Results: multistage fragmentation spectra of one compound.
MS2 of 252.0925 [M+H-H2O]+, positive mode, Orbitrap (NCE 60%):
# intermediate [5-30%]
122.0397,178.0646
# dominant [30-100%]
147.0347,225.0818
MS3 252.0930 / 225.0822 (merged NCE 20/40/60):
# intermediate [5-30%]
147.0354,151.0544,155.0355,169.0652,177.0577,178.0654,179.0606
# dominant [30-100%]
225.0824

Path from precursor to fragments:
C15H11FN3+, minus CHN gives C14H10FN2+
Formula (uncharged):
C15H12FN3O
Give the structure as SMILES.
NC1N=C(c2ccccc2)c2cccc(F)c2NC1=O
